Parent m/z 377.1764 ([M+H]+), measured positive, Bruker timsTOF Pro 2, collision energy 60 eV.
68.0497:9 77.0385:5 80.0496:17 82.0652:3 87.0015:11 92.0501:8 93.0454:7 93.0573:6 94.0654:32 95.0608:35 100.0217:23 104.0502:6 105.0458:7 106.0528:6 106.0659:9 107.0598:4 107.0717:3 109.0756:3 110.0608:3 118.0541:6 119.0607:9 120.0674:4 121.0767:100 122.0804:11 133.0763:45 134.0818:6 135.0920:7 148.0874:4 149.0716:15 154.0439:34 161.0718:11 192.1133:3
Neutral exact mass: 376.1681. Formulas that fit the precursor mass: C22H21FN4O (-2.2 ppm), C17H24N6O2S (+2.6 ppm), C14H25F5N4S (-7.7 ppm); 90 CHNOPSFCl formulas within 10 ppm. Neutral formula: C17H24N6O2S. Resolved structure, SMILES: COCCN1C(=O)CC(CNc2nc(C3CC3)ns2)C1c1cnn(C)c1.
